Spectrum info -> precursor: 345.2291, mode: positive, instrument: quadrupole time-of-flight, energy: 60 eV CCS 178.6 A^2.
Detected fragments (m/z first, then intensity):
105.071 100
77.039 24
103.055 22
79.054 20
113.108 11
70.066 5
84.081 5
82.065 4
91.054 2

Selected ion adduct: [M+H]+. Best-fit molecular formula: C19H28N4O2. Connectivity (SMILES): COC(C)c1noc(CN2CCCN(C(C)c3ccccc3)CC2)n1.
